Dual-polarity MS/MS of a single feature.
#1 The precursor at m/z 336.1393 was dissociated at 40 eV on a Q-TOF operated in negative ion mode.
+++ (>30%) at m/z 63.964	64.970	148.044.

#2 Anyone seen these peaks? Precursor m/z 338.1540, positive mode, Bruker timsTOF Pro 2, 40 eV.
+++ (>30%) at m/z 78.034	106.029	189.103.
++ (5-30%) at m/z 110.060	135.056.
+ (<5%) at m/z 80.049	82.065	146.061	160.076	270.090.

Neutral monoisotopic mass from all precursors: 337.1466 from 336.1393 as [M-H]-; 337.1467 from 338.1540 as [M+H]+.
State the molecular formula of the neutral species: C16H23N3O3S. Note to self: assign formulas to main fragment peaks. from the [M-H]- precursor, 148.044 C5H10NO2S-, 64.970 HO2S-, 63.964 O2S-. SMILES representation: C1CC(S(=O)(=O)NC2CCCC2)CN(C(=O)c2ccccn2)C1.
